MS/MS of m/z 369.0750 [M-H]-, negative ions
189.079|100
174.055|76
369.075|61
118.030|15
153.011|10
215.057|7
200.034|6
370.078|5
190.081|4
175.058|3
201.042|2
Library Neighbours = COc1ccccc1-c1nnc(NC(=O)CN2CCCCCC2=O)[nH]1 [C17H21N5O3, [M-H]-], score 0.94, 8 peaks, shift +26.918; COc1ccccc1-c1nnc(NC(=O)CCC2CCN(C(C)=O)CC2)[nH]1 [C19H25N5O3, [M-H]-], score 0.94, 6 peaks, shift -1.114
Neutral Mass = 370.0833
Formula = C18H15ClN4O3
Precursor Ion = C18H14ClN4O3-
Smiles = COc1ccccc1-c1nnc(NC(=O)C2Cc3cc(Cl)ccc3O2)[nH]1
Instrument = Bruker timsTOF Pro 2
Collision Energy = 20/40/60 eV combined
Ccs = 194.1
